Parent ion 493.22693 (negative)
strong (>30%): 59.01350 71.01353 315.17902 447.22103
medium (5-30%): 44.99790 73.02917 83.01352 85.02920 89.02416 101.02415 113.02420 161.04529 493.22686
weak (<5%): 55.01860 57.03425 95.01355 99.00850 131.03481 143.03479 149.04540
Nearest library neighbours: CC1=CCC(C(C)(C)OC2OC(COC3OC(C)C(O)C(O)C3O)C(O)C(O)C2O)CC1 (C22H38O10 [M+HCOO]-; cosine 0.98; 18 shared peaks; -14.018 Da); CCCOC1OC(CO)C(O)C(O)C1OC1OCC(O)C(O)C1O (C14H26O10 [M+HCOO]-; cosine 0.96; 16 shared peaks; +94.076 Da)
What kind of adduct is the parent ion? [M+HCOO]-
So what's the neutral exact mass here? 448.2308
Possible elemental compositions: C18H34ClFN8S (-2.8 ppm), C27H38Cl2O (-2.8 ppm), C12H33ClN10O6 (+3.2 ppm), C21H36O10 (-4.7 ppm); 71 CHNOPSFCl formulas within 5 ppm
What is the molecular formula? C21H36O10
Characteristic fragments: 113.02420 = hexuronic-acid or hexose ring fragment, 59.01350 = acetate or sugar cross-ring ion
NP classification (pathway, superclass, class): Terpenoids; Monoterpenoids; Acyclic monoterpenoids
What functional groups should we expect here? alcohol, glycoside, prenyl
Q: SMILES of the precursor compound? C(CC=C(C)C)C(C)(C=C)OC1OC(COC2OCC(O)C(O)C2O)C(O)C(O)C1O
Proposed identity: (R)-Linalyl beta-vicianoside
In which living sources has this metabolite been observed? Vincetoxicum mongolicum
MS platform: Orbitrap ID-X
Collision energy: merged NCE 15/20/60
